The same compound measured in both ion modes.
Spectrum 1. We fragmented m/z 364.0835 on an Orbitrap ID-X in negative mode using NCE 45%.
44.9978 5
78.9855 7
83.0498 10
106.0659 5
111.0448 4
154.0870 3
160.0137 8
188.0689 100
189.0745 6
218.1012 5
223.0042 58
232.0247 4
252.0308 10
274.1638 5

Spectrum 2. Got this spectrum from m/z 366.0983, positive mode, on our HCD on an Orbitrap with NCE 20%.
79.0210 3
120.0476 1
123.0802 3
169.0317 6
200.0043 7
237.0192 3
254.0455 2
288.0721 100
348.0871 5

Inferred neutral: 365.0908 from 364.0835 as [M-H]-; 365.0910 from 366.0983 as [M+H]+
{"formula": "C15H18F3NO4S", "fragments": "from the [M-H]- precursor, 252.0308 C9H9F3NO2S-; 223.0042 C8H6F3O2S-; 188.0689 C9H9F3N-; 83.0498 C5H7O-; 78.9855 CH3O2S-", "smiles": "CS(=O)(=O)c1cc(CNC(=O)C2(O)CCCC2)cc(C(F)(F)F)c1"}
